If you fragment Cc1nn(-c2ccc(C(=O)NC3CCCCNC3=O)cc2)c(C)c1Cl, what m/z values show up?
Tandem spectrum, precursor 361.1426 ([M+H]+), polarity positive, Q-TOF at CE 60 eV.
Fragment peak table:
128.050 48
129.057 37
164.027 100
169.076 65
170.083 73
205.053 61
233.048 59
CCS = 198.3
